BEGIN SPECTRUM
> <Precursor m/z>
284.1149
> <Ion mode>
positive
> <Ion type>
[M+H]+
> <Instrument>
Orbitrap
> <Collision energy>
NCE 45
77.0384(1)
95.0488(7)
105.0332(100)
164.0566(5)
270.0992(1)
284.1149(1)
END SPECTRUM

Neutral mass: 283.1069. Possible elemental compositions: C8H19Cl2N7 (-1.0 ppm), C11H14FN5O3 (-1.6 ppm), C14H13N5O2 (+2.5 ppm); 11 CHNOPSFCl formulas within 5 ppm. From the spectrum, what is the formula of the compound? C14H13N5O2. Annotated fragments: 164.0566 C6H6N5O+. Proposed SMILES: COCc1ncc(-c2noc(-c3ccccc3)n2)c(N)n1.
